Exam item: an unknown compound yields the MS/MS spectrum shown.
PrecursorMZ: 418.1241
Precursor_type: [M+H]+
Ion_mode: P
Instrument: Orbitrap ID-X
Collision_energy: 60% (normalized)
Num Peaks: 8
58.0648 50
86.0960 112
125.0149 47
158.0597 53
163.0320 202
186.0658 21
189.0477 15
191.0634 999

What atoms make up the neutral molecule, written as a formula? C20H23N3O3S2. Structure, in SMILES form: CN(C)CCCN(C(=O)CS(=O)(=O)c1ccccc1)c1nc2ccccc2s1.
